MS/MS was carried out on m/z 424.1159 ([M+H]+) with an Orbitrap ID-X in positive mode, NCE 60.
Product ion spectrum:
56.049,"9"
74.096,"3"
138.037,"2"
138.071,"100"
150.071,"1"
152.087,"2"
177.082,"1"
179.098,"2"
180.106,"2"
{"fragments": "138.071 C8H9FN+, 74.096 C4H12N+, 56.049 C3H6N+", "formula": "C19H22FN3O3S2", "groups": "amide; aniline nitrogen; sulfonamide; benzene ring; piperazine; thiophene; aryl fluoride", "smiles": "CC(=O)N1CCc2sc(S(=O)(=O)N3CCN(c4ccccc4F)CC3)cc2C1", "name": "1-(2-{[4-(2-FLUOROPHENYL)PIPERAZIN-1-YL]SULFONYL}-4H,5H,6H,7H-THIENO[3,2-C]PYRIDIN-5-YL)ETHAN-1-ONE"}
